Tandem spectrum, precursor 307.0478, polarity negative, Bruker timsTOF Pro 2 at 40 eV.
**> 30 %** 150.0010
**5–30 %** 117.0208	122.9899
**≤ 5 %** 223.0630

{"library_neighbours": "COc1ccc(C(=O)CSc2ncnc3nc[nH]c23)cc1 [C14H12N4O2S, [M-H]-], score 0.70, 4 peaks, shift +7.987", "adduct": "[M-H]-", "formula": "C13H10F2N4OS", "groups": "thioether; benzene ring; imidazole; pyrimidine", "name": "6-({[4-(difluoromethoxy)phenyl]methyl}sulfanyl)-9H-purine", "smiles": "FC(F)Oc1ccc(CSc2ncnc3[nH]cnc23)cc1"}
